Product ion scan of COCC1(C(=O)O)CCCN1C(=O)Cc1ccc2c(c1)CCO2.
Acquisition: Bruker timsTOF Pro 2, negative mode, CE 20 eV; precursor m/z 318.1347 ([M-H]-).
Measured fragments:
strong (>30%): 158.0823 [C7H12NO3-]
medium (5-30%): 159.0451 [C10H7O2-] 242.1190 [C15H16NO2-] 318.1345 [C17H20NO5-]
